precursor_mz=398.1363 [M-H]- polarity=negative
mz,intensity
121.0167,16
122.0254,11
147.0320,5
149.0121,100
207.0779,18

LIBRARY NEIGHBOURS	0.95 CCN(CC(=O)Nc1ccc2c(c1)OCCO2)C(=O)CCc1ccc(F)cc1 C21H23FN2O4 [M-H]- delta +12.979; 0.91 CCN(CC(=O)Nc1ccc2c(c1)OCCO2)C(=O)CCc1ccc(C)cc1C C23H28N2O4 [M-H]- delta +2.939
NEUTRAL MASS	399.1430
CANDIDATE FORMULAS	C13H26F4NO6P (+0.5 ppm), C20H21N3O6 (+1.4 ppm), C18H20F3N3O4 (+7.5 ppm); 123 CHNOPSFCl formulas within 10 ppm
FORMULA	C20H21N3O6
RDBE	12
SMILES	CCN(CC(=O)Nc1ccc2c(c1)OCCO2)C(=O)Cc1ccccc1[N+](=O)[O-]
INSTRUMENT	Bruker timsTOF Pro 2
COLLISION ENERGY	60 eV
CCS	200.8
